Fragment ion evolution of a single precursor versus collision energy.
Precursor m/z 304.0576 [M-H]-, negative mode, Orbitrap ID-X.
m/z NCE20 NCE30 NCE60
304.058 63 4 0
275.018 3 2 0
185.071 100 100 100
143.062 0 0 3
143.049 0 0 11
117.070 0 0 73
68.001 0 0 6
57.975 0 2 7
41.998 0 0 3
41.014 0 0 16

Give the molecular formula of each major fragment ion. 143.049 C10H7O-; 117.070 C9H9-. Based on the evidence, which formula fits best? C14H15N3OS2. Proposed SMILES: CCSc1nnc(NC(=O)C2CC2c2ccccc2)s1. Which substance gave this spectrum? N-[5-(ethylsulfanyl)-1,3,4-thiadiazol-2-yl]-2-phenylcyclopropanecarboxamide.
